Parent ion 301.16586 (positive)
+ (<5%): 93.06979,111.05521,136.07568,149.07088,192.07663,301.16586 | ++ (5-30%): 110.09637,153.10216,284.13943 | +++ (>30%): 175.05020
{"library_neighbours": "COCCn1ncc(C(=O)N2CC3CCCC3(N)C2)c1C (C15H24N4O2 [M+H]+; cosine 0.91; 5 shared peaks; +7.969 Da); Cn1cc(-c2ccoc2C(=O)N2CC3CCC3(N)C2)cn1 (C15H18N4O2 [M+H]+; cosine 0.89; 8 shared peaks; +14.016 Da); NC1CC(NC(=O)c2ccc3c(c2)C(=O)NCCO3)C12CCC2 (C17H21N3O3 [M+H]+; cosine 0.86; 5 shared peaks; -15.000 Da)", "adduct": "[M+H]+", "formula": "C16H20N4O2", "precursor_ion": "C16H21N4O2+", "fragments": "284.13943 C16H18N3O2+, 175.05020 C9H7N2O2+, 153.10216 C8H13N2O+, 110.09637 C7H12N+, 93.06979 C7H9+", "smiles": "c1coc(C(=O)N2CC3CCCC3(N)C2)c1-c1cnn(C)c1", "instrument": "Orbitrap ID-X", "collision_energy": "30% (normalized)"}
